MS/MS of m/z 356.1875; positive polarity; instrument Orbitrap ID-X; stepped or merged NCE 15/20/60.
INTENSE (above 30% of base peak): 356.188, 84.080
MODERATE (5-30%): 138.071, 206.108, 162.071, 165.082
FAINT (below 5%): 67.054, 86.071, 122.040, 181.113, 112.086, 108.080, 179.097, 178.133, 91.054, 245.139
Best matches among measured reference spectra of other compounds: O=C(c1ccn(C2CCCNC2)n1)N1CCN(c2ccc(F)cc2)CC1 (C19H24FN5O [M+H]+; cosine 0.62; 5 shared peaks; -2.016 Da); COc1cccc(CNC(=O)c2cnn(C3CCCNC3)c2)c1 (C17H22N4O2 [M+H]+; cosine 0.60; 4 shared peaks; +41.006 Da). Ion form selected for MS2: [M+H]+. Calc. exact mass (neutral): 355.1808. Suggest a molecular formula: C19H22FN5O. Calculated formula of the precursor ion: C19H23FN5O+. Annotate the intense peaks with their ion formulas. 206.108 C11H13FN3+; 165.082 C9H10FN2+; 162.071 C10H9FN+; 138.071 C8H9FN+; 67.054 C5H7+. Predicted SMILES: N#CC1C(=O)NC(N2CCN(c3ccccc3F)CC2)=NC12CCCC2.
